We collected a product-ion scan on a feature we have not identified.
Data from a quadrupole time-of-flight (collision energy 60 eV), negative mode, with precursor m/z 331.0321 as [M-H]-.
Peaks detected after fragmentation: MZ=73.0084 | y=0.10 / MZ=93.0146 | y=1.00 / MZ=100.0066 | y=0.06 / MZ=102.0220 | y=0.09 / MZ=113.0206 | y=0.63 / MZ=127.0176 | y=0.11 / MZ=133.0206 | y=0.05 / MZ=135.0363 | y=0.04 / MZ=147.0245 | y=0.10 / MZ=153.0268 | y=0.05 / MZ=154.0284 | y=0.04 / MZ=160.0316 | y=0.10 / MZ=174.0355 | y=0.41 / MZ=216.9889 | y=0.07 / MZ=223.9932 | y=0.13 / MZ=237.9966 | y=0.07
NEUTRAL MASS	332.0391
PRECURSOR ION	C11H9F2N4O4S-
FRAGMENTS	223.9932 C8H3FN3O2S-, 113.0206 C6H3F2-, 93.0146 C6H2F-
FORMULA	C11H10F2N4O4S
RDBE	8
GROUPS	ester, methoxy, aniline nitrogen, sulfonamide, benzene ring, aryl fluoride
SMILES	COC(=O)Cn1cnc(NS(=O)(=O)c2ccc(F)cc2F)n1
NAME	methyl 2-[3-(2,4-difluorobenzenesulfonamido)-1H-1,2,4-triazol-1-yl]acetate
